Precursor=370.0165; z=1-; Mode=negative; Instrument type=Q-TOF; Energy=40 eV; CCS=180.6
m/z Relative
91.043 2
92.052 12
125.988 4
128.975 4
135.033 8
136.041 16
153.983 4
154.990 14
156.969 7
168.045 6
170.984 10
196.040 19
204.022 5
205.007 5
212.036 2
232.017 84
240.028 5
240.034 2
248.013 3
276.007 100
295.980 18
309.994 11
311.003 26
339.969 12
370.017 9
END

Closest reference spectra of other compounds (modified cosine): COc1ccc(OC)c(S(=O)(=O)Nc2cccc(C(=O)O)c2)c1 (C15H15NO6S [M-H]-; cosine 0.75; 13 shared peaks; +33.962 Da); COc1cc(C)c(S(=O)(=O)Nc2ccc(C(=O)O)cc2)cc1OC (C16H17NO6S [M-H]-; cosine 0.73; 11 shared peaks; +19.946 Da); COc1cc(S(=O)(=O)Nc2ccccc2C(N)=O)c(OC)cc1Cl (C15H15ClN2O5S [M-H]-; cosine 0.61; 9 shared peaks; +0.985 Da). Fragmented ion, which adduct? [M-H]-. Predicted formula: C15H14ClNO6S. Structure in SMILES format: COc1cc(S(=O)(=O)Nc2ccc(C(=O)O)cc2)c(OC)cc1Cl. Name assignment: 4-(4-chloro-2,5-dimethoxybenzenesulfonamido)benzoic acid.
